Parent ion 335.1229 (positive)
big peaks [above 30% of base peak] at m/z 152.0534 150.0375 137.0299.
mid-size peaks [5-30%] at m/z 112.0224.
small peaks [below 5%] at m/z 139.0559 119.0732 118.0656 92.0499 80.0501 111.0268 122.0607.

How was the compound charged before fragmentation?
[M+H]+
Give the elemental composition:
C17H19FN2O2S
Which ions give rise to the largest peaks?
152.0534 C8H10NS+; 150.0375 C8H8NS+; 139.0559 C8H8FO+; 137.0299 C7H7NS+; 119.0732 C8H9N+
Structure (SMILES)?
COc1ccc(CC(=O)NC(c2nc(C)cs2)C2CC2)cc1F
Instrument:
Bruker timsTOF Pro 2
Which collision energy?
40 eV
CCS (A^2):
178.4
